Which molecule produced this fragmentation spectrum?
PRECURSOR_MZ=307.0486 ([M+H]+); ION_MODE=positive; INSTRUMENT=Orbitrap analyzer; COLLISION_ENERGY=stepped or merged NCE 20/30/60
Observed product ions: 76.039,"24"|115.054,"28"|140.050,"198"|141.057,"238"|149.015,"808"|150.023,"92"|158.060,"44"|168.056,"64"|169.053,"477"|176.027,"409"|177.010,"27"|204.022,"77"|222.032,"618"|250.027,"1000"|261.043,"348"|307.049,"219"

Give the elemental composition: C14H11ClN2O4. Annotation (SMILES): O=C(O)CNC(=O)c1ncc(-c2cccc(Cl)c2)cc1O. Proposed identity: Vadadustat.
